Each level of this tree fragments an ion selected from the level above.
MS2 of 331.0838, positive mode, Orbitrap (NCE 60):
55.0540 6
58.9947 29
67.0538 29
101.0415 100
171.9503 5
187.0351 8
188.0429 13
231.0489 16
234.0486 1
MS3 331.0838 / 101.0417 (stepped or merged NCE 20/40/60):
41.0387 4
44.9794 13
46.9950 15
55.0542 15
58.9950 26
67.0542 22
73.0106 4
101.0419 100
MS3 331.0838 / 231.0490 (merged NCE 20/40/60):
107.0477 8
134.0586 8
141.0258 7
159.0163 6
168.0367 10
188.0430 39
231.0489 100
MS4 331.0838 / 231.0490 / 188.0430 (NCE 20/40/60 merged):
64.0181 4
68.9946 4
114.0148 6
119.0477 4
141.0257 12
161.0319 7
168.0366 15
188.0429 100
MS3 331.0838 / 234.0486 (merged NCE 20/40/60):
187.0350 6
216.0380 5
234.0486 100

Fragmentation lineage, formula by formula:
C13H14F3N4OS+, minus C8H5F3N4O gives C5H9S+
C13H14F3N4OS+, minus C5H8S gives C8H6F3N4O+, minus CHNO gives C7H5F3N3+
Which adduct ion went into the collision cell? [M+H]+
Which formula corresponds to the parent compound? C13H13F3N4OS
Putative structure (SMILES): O=C(NC1CCCSC1)c1nc(C(F)(F)F)n2ccncc12
Compound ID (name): N-(thian-3-yl)-3-(trifluoromethyl)imidazo[1,5-a]pyrazine-1-carboxamide
